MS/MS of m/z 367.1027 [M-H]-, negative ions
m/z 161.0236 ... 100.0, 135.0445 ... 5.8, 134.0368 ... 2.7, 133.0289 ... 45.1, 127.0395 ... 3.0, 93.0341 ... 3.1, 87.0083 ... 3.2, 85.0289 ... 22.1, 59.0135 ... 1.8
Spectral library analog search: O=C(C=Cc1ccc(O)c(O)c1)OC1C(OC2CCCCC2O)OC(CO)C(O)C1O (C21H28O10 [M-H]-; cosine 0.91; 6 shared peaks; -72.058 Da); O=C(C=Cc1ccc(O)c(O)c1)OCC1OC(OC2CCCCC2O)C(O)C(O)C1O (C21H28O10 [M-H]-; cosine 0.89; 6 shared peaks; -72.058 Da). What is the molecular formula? C17H20O9. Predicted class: Organooxygen compounds / Alcohols and polyols. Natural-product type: Shikimates and Phenylpropanoids; Phenylpropanoids (C6-C3); Cinnamic acids and derivatives. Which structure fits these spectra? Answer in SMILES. COC(=O)C1(O)CC(O)C(O)C(OC(=O)C=Cc2ccc(O)c(O)c2)C1. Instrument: Orbitrap ID-X. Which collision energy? 60% (normalized).
